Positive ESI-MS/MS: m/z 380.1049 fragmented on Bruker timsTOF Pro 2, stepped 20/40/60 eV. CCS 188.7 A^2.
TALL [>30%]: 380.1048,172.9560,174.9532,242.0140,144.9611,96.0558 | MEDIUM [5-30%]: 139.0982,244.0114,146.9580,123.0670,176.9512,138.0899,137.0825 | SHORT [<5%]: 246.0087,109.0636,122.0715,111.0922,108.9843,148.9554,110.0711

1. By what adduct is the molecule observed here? [M+H]+
2. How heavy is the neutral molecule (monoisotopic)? 379.0967
3. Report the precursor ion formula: C17H20Cl2N5O+
4. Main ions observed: 242.0140 C11H10Cl2NO+, 172.9560 C7H3Cl2O+, 144.9611 C6H3Cl2+, 139.0982 C6H11N4+, 96.0558 C4H6N3+
5. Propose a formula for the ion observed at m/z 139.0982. C6H11N4+
6. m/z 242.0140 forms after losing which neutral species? C6H10N4
7. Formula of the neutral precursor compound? C17H19Cl2N5O
8. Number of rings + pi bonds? 10
9. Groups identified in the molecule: amide; tertiary amine; aniline nitrogen; benzene ring; pyrrolidine; pyrimidine; aryl chloride
10. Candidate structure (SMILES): N(C)(Cc1nccc(N)n1)C1CCN(C(=O)c2cc(Cl)cc(Cl)c2)C1
